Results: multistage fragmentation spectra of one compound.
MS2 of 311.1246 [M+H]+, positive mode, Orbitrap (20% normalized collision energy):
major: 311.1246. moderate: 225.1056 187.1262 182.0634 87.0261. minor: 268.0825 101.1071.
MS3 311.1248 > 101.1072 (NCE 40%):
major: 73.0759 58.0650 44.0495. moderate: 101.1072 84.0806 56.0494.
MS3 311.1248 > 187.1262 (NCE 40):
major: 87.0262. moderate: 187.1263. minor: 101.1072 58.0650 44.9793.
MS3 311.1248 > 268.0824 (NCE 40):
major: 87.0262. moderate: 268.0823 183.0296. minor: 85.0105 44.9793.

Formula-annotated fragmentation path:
C15H23N2OS2+ -(C10H10OS2)-> C5H13N2+
C15H23N2OS2+ -(C6H4OS)-> C9H19N2S+
C15H23N2OS2+ -(C2H5N)-> C13H18NOS2+
Formula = C15H22N2OS2
Smiles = C1CN(C2CCSC2)CCCN1C(=O)Cc1ccsc1
